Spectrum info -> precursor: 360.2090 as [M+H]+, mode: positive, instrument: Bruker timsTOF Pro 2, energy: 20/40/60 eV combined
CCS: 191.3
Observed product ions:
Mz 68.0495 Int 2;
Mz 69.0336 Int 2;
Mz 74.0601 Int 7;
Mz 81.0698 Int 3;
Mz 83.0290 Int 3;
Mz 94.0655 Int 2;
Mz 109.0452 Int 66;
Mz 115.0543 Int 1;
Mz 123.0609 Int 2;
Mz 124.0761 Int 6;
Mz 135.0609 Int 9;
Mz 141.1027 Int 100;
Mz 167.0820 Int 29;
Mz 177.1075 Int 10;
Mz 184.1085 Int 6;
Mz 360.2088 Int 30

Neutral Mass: 359.2009
Precursor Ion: C20H27FN3O2+
Fragments: 184.1085 C8H14N3O2+, 177.1075 C12H14F+, 167.0820 C8H11N2O2+, 141.1027 C7H13N2O+, 135.0609 C9H8F+, 124.0761 C7H10NO+, 109.0452 C7H6F+, 81.0698 C6H9+
Diagnostic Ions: 109.0452 = fluorobenzyl
Formula: C20H26FN3O2
Rdbe: 9
Groups: amide, urea, benzene ring, aryl fluoride
Name: N-[cyclopentyl(2-fluorophenyl)methyl]-3-cyclopropaneamidoazetidine-1-carboxamide
Smiles: O=C(NC1CN(C(=O)NC(c2ccccc2F)C2CCCC2)C1)C1CC1
